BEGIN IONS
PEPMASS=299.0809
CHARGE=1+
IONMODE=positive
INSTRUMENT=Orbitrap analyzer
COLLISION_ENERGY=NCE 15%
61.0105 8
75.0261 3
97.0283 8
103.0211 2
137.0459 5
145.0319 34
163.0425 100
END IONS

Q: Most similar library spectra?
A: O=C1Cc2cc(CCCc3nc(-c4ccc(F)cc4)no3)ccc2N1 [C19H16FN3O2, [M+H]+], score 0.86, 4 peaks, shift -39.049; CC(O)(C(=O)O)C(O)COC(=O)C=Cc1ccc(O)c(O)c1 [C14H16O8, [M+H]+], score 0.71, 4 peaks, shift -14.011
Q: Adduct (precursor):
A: [M+H]+
Q: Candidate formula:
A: C11H14N4O4S
Q: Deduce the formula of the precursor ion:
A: C11H15N4O4S+
Q: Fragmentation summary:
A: 163.0425 C6H11O3S+, 145.0319 C6H9O2S+, 61.0105 C2H5S+
Q: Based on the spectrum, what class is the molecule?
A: Nucleosides, nucleotides, and analogues > 5-deoxyribonucleosides > 5-deoxy-5-thionucleosides
Q: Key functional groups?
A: alcohol; thioether; imidazole; pyrimidine
Q: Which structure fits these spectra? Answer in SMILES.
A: OC1C(CSC)OC(n2cnc3c(=O)nc[nH]c32)C1O
Q: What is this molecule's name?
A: 5'-Methylthioinosine
